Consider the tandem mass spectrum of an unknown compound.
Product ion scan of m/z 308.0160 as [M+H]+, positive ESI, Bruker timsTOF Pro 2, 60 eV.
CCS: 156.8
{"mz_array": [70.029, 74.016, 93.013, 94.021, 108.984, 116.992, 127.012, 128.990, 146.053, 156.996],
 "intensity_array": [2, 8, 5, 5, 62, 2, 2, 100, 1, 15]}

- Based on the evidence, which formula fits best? C11H11ClFNO4S
- Assigned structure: O=C(O)C1CCN(S(=O)(=O)c2cccc(Cl)c2F)C1
